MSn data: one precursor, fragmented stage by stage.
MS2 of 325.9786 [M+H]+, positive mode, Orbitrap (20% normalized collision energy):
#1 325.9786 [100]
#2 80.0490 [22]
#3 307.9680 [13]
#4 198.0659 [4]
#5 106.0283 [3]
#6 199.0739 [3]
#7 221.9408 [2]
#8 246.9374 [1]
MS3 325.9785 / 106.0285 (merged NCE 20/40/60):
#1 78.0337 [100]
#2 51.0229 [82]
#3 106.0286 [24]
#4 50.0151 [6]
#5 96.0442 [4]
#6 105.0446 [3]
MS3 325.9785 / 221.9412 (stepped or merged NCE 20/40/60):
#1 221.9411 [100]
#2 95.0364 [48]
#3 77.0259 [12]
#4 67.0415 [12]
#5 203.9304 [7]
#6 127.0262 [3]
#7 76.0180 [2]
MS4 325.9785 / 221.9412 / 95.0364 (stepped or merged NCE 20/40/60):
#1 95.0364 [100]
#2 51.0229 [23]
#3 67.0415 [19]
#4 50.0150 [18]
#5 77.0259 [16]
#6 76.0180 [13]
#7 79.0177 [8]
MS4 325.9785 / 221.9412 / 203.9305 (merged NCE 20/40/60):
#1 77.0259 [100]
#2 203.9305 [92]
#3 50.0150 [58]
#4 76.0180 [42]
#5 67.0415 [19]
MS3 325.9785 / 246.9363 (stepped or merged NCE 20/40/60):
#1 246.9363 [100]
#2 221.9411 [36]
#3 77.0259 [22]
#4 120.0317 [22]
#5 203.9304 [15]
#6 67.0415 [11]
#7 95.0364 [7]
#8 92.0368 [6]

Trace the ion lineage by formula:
C11H9IN3O+, minus C5H5IN2 gives C6H4NO+
C11H9IN3O+, minus C5H5N gives C6H4IN2O+
Question: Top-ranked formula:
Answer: C11H8IN3O
Question: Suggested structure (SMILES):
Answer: O=C(Nc1ccc(I)cn1)c1cccnc1
